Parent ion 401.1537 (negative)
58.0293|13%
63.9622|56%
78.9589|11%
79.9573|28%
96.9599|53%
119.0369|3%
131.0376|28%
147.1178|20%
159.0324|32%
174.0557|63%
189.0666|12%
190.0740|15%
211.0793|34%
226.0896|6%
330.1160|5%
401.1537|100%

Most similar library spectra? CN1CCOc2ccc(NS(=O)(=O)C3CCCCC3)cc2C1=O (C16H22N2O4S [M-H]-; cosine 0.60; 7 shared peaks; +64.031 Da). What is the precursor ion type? [M-H]-. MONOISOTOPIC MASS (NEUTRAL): 402.1613. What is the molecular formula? C21H26N2O4S. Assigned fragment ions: 211.0793 C11H15O2S-; 174.0557 C10H8NO2-; 159.0324 C9H5NO2-; 147.1178 C11H15-; 131.0376 C8H5NO-; 96.9599 HO4S-; 79.9573 O3S-; 63.9622 O2S-. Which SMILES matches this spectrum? Cc1c(C)c(C)c(S(=O)(=O)Nc2ccc3c(c2)C(=O)N(C)CCO3)c(C)c1C. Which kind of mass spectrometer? Orbitrap ID-X, MSn scans merged into one pseudo-MS2. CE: NCE 20/40/45/60 merged.
